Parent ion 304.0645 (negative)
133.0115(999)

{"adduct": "[M-H]-", "formula": "C15H15NO4S", "rdbe": "9", "smiles": "COC1(C(=O)O)CCN(C(=O)c2csc3ccccc23)C1", "instrument": "Bruker timsTOF Pro 2", "collision_energy": "60 eV", "ccs": "250.9"}
